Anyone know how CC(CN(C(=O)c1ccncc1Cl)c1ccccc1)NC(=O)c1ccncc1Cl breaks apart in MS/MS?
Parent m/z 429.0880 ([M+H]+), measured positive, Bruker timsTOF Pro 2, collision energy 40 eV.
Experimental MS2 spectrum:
Low [0-5%]: 255.068 [C15H12ClN2+],272.096 [C15H15ClN3+]
Mid [5-30%]: 111.995 [C5H3ClN+],134.097 [C9H12N+],233.048 [C12H10ClN2O+],273.079 [C15H14ClN2O+]
High [30-100%]: 139.990 [C6H3ClNO+],197.048 [C9H10ClN2O+]
CCS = 199.9
